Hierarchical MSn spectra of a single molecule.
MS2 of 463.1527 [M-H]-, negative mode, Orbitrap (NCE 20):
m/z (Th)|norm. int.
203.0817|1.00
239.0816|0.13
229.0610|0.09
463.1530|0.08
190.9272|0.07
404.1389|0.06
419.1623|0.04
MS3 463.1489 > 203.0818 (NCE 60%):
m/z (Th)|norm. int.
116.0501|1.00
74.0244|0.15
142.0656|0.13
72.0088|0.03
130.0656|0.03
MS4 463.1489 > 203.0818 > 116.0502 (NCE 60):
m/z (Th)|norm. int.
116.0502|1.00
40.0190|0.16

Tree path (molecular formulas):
C25H23N2O7- -(C14H12O5)-> C11H11N2O2- -(C3H5NO2)-> C8H6N-
- Molecular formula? C25H24N2O7
- Connectivity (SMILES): COc1cc2oc(=O)c(CC(=O)NC(Cc3c[nH]c4ccccc34)C(=O)O)c(C)c2cc1OC
